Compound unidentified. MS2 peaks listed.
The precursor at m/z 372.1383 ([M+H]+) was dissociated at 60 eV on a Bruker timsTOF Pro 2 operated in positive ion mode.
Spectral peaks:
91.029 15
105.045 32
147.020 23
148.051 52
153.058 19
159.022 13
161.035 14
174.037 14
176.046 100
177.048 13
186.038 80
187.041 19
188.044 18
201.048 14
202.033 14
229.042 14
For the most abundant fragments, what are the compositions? 176.046 C8H6N3O2+, 148.051 C7H6N3O+, 105.045 C6H5N2+. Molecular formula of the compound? C19H21N3O3S. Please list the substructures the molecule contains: amide; pyridine; thiophene. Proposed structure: Cc1cc(-c2cc(C(=O)NCC3CCCO3)c3c(C)noc3n2)c(C)s1.
